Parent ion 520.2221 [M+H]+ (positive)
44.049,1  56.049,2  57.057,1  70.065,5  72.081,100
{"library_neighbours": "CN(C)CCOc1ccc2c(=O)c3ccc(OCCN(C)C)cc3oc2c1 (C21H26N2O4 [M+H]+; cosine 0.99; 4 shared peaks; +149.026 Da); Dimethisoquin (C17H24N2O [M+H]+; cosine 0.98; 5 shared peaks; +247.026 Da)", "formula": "C27H30ClN7O2", "fragments": "72.081 C4H10N+, 70.065 C4H8N+", "name": "Mutant EGFR inhibitor", "smiles": "C=CC(=O)Nc1cc(Nc2ncc(Cl)c(-c3c[nH]c4ccccc34)n2)c(OC)cc1N(C)CCN(C)C", "instrument": "Orbitrap ID-X", "collision_energy": "60% (normalized)"}
